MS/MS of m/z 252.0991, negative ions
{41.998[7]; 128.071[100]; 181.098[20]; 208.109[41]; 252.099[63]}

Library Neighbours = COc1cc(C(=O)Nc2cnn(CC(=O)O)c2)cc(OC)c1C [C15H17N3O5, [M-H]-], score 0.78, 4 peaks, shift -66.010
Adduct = [M-H]-
Neutral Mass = 253.1063
Formula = C11H15N3O4
Precursor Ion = C11H14N3O4-
Diagnostic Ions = 41.998 = cyanate
Smiles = O=C(O)Cn1cc(NC(=O)C2CCCCO2)cn1
Instrument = Orbitrap ID-X
Collision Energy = NCE 20
